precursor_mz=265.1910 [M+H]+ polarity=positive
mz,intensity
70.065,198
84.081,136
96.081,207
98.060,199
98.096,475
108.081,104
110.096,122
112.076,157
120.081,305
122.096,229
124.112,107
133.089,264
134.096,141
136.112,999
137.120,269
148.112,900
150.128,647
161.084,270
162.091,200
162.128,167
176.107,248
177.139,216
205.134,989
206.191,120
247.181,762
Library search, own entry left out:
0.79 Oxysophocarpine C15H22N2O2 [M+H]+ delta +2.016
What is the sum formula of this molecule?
C15H24N2O2
Assigned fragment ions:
205.134 C12H17N2O+; 148.112 C10H14N+; 136.112 C9H14N+
Q: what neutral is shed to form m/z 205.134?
C3H8O
What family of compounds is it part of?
Matrine alkaloids
Structural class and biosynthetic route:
Alkaloids > Lysine alkaloids
Identity:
Oxymatrine
Connectivity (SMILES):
O=C1CCCC2C3CCC[N+]4([O-])CCCC(CN12)C34
Family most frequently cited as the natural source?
Fabaceae
Which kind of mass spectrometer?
Orbitrap ID-X
Collision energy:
NCE 60%
